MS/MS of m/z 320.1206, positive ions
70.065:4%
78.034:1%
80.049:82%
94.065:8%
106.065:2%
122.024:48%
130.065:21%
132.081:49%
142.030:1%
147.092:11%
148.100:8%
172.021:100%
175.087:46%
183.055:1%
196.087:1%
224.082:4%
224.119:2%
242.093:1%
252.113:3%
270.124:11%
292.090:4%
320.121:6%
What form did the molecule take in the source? [M+H]+
Possible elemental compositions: C16H15F2N3O2 (+0.3 ppm), C9H23FN3O4PS (+0.7 ppm), C17H19FNO2P (-1.3 ppm), C13H22ClN3O2S (+3.8 ppm), C8H22FN5O3S2 (-4.7 ppm); 26 CHNOPSFCl formulas within 5 ppm
What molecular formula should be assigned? C16H15F2N3O2
Major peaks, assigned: 270.124 C15H16N3O2+, 175.087 C10H11N2O+, 172.021 C7H4F2NO2+, 147.092 C9H11N2+, 132.081 C9H10N+, 130.065 C9H8N+, 122.024 C6H4NO2+, 80.049 C5H6N+
Which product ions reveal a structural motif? 70.065 = pyrrolinium (proline/pyrrolidine immonium)
Which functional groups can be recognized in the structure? amide, pyridine, pyrrolidine
Identify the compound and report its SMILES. O=C(c1ccc(OC(F)F)nc1)N1CCCC1c1ccncc1
MS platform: Orbitrap ID-X
Energy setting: NCE 45%
